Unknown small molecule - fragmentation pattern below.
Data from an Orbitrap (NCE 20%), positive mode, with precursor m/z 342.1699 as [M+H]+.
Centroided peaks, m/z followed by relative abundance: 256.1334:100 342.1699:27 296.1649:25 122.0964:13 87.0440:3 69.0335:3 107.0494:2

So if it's [M+H]+, the molecule itself is 342.1699 - 1.0073 = 341.1626 Da.
Candidate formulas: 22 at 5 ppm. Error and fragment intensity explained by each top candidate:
C20H23NO4 -0.2 ppm, 100%
C11H25FN5O4P -0.6 ppm, 98%
C10H21F2N7O4 +0.9 ppm, 98%
C13H23N7O2S -2.3 ppm, 100%
C15H24ClN5O2 +2.3 ppm, 100%
Equal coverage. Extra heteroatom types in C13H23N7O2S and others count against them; C20H23NO4 stands (-0.2 ppm, RDBE 10).
Can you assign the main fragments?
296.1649 C19H22NO2+, loss of formic acid (or H2O + CO) (CH2O2)
256.1334 C16H18NO2+, loss of C4H6O2
122.0964 C8H12N+, loss of C12H12O4
87.0440 C4H7O2+, loss of C16H17NO2
69.0335 C4H5O+, loss of C16H19NO3
Explained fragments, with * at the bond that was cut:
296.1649 *C(C)(C)Oc1ccc(CC(=O)Nc2cc(C)cc(C)c2)cc1
256.1334 *Oc1ccc(CC(=O)Nc2cc(C)cc(C)c2)cc1
122.0964 *Nc1cc(C)cc(C)c1
87.0440 *C(C)(C)C(=O)O
So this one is Efaproxiral, C20H23NO4, with SMILES Cc1cc(C)cc(NC(=O)Cc2ccc(OC(C)(C)C(=O)O)cc2)c1.
